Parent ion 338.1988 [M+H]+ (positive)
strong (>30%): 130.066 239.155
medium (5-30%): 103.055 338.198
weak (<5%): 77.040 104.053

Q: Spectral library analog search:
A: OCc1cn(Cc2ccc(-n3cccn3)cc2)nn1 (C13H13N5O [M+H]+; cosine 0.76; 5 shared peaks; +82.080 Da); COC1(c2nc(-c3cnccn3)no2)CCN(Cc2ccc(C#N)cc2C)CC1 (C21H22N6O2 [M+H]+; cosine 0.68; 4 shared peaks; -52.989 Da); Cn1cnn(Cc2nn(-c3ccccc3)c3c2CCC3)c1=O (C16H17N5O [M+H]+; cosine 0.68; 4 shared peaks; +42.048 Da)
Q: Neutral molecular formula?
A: C19H23N5O
Q: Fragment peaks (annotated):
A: 239.155 C16H19N2+; 130.066 C9H8N+; 103.055 C8H7+
Q: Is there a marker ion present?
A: 77.040 = phenyl
Q: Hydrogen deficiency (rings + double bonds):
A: 11
Q: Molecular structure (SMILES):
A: Cc1cc(CN2CCC(C3CC3)C2c2n[nH]c(=O)n2C)ccc1C#N
Q: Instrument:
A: Bruker timsTOF Pro 2
Q: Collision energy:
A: 20/40/60 eV combined
Q: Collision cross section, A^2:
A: 183.9
